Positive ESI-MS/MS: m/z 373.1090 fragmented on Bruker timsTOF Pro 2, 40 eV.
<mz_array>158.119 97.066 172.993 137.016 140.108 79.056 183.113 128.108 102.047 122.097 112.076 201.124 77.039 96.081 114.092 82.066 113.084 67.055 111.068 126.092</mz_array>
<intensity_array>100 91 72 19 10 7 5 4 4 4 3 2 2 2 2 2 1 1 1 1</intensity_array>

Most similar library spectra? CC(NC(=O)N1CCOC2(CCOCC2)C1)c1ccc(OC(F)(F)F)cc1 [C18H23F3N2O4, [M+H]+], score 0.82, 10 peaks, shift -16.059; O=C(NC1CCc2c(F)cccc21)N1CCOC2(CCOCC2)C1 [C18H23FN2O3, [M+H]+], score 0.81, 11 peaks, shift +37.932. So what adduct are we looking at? [M+H]+. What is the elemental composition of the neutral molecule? C17H22Cl2N2O3. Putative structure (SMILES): c1(Cl)ccc(Cl)cc1C(C)NC(=O)N1CCOC2(CCOCC2)C1.
